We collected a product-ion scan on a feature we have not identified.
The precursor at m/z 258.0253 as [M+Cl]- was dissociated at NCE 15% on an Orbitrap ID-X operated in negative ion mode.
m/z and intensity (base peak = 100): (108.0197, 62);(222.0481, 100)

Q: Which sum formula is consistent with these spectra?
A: C10H7F2N3O
Q: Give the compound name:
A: CRAC intermediate 1
Q: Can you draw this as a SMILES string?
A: O=C(Nc1ccn[nH]1)c1c(F)cccc1F
